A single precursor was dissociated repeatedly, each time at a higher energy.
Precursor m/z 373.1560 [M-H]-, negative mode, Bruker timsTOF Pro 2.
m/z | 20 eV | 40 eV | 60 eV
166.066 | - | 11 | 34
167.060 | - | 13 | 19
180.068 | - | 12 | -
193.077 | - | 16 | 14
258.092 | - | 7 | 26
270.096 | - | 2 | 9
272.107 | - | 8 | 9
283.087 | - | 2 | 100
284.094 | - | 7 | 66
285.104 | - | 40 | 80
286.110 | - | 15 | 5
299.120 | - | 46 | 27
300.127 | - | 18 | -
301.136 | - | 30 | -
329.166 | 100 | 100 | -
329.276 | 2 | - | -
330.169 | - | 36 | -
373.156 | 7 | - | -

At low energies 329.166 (C22H21N2O-) dominates the spectrum; 283.087 (C19H11N2O-) does so at high energies.
- Give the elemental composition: C23H22N2O3
- Give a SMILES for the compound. CCN1CC(=Cc2cccc(OC)c2)c2nc3ccccc3c(C(=O)O)c2C1
